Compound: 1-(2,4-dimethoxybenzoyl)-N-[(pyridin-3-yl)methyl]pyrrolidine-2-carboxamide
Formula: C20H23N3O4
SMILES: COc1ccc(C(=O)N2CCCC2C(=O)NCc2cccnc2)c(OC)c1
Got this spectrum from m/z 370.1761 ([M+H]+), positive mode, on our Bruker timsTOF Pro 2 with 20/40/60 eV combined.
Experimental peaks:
over 30% | 165.0552 [C9H9O3+]
5 to 30% | 122.0366,262.1076 [C14H16NO4+]
up to 5% | 77.0385 [C6H5+],135.0446 [C8H7O2+],150.0317
CCS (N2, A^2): 186.9
